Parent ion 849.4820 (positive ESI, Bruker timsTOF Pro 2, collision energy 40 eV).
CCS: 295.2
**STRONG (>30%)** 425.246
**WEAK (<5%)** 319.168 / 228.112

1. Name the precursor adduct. [2M+H]+
2. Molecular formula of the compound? C26H28N6
3. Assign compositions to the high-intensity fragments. 425.246 C26H29N6+; 319.168 C18H19N6+
4. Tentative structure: Cc1ccccc1Cn1c(-c2ccccn2)nnc1N1CCN(Cc2ccccc2)CC1
